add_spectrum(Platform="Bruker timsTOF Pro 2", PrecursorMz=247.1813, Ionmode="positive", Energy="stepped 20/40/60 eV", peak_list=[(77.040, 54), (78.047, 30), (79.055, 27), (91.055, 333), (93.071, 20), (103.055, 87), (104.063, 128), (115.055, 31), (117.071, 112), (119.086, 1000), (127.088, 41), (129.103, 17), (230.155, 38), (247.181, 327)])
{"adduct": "[M+H]+", "neutral_mass": "246.1732", "precursor_ion": "C15H23N2O+", "formula": "C15H22N2O", "groups": "amide, tertiary amine, benzene ring, pyrrolidine", "smiles": "CCc1ccc(CN2CC(C)C(C(N)=O)C2)cc1"}
